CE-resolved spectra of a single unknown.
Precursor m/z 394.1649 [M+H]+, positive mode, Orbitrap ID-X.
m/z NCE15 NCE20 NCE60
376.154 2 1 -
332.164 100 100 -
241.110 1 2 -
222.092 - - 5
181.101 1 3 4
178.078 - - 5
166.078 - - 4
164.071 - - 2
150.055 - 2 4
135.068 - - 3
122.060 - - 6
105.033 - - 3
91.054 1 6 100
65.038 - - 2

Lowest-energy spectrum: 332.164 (C22H22NO2+) on top. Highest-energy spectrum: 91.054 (C7H7+) on top.
1. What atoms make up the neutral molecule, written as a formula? C23H23NO5
2. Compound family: Amino acids, peptides, and analogues
3. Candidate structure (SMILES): NC(C(=O)O)C(O)c1ccc(OCc2ccccc2)c(OCc2ccccc2)c1
4. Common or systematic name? 2-amino-3-[3,4-bis(phenylmethoxy)phenyl]-3-hydroxypropanoic acid
